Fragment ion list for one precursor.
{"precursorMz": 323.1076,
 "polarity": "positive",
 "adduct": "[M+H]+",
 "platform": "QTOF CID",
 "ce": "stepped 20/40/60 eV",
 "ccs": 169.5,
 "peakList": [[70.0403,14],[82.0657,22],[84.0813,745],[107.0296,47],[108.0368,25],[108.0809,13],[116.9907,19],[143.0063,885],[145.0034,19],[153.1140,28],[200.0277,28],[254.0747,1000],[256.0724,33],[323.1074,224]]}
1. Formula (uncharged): C15H16ClFN4O
2. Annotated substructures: amide; benzene ring; piperidine; aryl fluoride; aryl chloride
3. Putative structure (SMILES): O=C(Cc1ccc(F)cc1Cl)N1CCC(n2ccnn2)CC1
